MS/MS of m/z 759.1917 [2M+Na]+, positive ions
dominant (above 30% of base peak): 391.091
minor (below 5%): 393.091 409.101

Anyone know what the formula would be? C14H19F3N2O4S
Which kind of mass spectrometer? Bruker timsTOF Pro 2
Energy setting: 20 eV
Collision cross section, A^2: 282.1
